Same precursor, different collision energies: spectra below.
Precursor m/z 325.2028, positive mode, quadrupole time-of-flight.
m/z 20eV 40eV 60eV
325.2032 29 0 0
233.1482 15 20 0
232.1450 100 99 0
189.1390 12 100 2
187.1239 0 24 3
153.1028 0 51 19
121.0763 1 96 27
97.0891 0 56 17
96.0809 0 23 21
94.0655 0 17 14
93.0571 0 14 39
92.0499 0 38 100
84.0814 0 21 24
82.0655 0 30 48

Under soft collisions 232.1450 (C13H18N3O+) leads; under hard collisions 92.0499 (C6H6N+) leads.
- How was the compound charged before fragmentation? [M+H]+
- Annotated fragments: 232.1450 C13H18N3O+; 189.1390 C12H17N2+; 187.1239 C12H15N2+; 153.1028 C8H13N2O+; 121.0763 C7H9N2+; 97.0891 C6H11N+; 96.0809 C6H10N+; 94.0655 C6H8N+
- From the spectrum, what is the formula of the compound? C19H24N4O
- Top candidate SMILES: CC1CN(Cc2ccccn2)CCC1NC(=O)Nc1ccccc1
- Can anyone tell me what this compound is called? 3-{3-methyl-1-[(pyridin-2-yl)methyl]piperidin-4-yl}-1-phenylurea
